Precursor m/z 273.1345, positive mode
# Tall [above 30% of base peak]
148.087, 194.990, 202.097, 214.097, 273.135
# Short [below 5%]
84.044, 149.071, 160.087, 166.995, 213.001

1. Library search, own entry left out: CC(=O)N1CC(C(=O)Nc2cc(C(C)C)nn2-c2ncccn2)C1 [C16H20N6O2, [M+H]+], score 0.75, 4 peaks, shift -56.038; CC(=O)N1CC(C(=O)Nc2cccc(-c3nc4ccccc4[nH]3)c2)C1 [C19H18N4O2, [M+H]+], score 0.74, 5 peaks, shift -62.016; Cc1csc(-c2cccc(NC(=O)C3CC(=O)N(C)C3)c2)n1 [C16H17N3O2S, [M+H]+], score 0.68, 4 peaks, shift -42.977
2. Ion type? [M+H]+
3. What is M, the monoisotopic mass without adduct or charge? 272.1273
4. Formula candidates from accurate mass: C14H16N4O2 (-0.4 ppm), C8H22Cl2N6 (-4.0 ppm), C13H20O6 (+4.5 ppm); 11 CHNOPSFCl formulas within 5 ppm
5. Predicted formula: C14H16N4O2
6. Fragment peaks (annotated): 214.097 C12H12N3O+; 202.097 C11H12N3O+; 148.087 C8H10N3+
7. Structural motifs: amide; pyridine
8. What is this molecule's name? 1-{3-[3-(3-ethylpyridin-2-yl)-1,2,4-oxadiazol-5-yl]azetidin-1-yl}ethan-1-one
9. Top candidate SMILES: CCc1cccnc1-c1noc(C2CN(C(C)=O)C2)n1
10. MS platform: Orbitrap ID-X
11. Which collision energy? NCE 20%
